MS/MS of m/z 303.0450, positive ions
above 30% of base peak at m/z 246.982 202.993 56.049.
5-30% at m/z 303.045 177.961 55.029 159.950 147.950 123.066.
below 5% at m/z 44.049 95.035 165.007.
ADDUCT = [M+H]+
NEUTRAL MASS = 302.0378
FORMULA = C10H15BrN4O2
NEUTRAL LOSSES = C4H8 (butene) to 246.982; C5H8O2 (a Boc group, as isobutene + CO2) to 202.993
SMILES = CC(C)(C)OC(=O)N1CCn2c(Br)nnc2C1
INSTRUMENT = Orbitrap ID-X, MSn scans merged into one pseudo-MS2
COLLISION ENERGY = merged NCE 15/20/40/60
